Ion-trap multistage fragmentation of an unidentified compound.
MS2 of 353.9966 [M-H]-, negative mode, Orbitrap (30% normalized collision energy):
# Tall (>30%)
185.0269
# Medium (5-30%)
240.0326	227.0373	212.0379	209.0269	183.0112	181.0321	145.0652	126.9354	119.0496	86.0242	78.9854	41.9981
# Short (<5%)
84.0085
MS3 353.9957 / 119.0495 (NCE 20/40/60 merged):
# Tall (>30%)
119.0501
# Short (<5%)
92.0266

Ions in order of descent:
C12H14Cl2NO5S-, minus C4H7Cl2NO4S gives C8H7O-
Q: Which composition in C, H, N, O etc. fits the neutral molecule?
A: C12H15Cl2NO5S
Q: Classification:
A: Benzene and substituted derivatives / Benzenesulfonyl compounds
Q: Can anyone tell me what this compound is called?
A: thiamphenicol
Q: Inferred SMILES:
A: CS(=O)(=O)c1ccc(C(O)C(CO)NC(=O)C(Cl)Cl)cc1
